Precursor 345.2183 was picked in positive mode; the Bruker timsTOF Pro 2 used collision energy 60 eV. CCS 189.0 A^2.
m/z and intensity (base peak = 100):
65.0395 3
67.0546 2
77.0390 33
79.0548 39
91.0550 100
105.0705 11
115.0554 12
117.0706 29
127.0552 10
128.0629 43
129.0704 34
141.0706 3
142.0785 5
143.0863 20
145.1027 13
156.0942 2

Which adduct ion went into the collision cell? [M+H]+. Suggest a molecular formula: C20H28N2O3. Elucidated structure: O=C(NC1C=CC(CO)C1)NC(CC1CCOCC1)c1ccccc1. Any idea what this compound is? 3-[(1S,4R)-4-(hydroxymethyl)cyclopent-2-en-1-yl]-1-[2-(oxan-4-yl)-1-phenylethyl]urea.
